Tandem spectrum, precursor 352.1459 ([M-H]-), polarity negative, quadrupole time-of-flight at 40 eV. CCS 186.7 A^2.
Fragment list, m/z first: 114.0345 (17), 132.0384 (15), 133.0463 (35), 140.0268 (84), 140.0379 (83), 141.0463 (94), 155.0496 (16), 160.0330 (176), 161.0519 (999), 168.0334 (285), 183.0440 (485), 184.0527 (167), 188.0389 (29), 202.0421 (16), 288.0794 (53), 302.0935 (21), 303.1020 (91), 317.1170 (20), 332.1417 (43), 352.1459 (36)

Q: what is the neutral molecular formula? C20H20FN3O2. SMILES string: CCOc1cccc(C(C)NC(=O)c2c[nH]nc2-c2ccccc2F)c1.
